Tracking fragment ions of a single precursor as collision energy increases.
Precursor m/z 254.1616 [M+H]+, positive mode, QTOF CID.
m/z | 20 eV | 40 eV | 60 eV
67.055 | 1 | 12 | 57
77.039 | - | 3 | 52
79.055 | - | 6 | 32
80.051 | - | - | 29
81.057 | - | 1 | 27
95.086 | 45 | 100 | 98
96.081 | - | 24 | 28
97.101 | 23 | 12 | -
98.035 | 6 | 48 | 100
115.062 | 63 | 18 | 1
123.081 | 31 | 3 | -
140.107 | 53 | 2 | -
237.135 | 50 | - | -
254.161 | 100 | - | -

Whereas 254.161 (C11H20N5O2+) is the most intense fragment under gentle conditions, 98.035 (C3H4N3O+) prevails under harsh ones.
Fragments	237.135 C11H17N4O2+; 140.107 C8H14NO+; 123.081 C8H11O+; 115.062 C3H7N4O+; 98.035 C3H4N3O+; 97.101 C7H13+; 96.081 C6H10N+; 95.086 C7H11+
Formula	C11H19N5O2
Smiles	CC1(N)CCCCC1C(=O)NCc1n[nH]c(=O)[nH]1
